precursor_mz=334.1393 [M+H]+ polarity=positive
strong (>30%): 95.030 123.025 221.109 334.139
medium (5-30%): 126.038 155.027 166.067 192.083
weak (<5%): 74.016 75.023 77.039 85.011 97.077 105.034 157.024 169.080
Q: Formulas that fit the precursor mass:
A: C12H15F4N7 (-1.4 ppm), C10H20N7O4P (+1.8 ppm), C17H20FN3OS (+2.7 ppm), C10H25Cl2N5O3 (-4.3 ppm), C8H19F3N7O2P (+9.1 ppm); 54 CHNOPSFCl formulas within 10 ppm
Q: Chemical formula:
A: C17H20FN3OS
Q: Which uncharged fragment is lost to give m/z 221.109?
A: C5H7NS
Q: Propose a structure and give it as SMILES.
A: C1CN(CCc2csc(C)n2)CCN1C(=O)c1ccc(F)cc1
Q: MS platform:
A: Bruker timsTOF Pro 2
Q: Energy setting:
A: 20/40/60 eV combined
Q: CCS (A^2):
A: 181.2
